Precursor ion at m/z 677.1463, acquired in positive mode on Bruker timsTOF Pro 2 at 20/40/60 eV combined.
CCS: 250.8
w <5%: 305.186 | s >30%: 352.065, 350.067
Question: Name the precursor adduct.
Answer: [2M+Na]+
Question: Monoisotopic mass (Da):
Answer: 327.0775
Question: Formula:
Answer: C17H14ClN3O2
Question: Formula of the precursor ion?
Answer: C34H28Cl2N6NaO4+
Question: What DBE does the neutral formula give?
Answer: 12
